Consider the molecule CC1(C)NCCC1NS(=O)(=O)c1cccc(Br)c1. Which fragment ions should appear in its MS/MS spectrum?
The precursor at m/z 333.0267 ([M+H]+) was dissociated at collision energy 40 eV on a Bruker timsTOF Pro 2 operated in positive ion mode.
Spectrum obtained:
82.066;31% = C5H8N+
83.073;21% = C5H9N+
85.089;25% = C5H11N+
96.081;25% = C6H10N+
98.097;100% = C6H12N+
154.949;53% = C6H4Br+
182.956;12%
304.001;18% = C11H15BrNO2S+
CCS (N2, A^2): 166.4
